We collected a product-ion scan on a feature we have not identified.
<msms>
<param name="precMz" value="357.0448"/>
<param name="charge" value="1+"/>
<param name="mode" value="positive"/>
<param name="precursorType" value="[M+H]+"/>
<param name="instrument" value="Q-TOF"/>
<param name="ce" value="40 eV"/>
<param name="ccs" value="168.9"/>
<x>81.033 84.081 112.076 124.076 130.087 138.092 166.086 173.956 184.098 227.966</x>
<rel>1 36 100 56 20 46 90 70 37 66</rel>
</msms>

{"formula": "C14H17BrN2O4", "smiles": "O=C(O)C1CCCN(C(=O)CCn2cc(Br)ccc2=O)C1"}
